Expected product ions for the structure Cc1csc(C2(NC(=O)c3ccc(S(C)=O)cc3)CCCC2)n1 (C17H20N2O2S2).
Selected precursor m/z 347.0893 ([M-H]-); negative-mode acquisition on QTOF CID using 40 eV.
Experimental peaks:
98.0073   1000; 123.9984   166; 151.0219   37; 205.0568   35; 233.0527   76; 332.0664   519
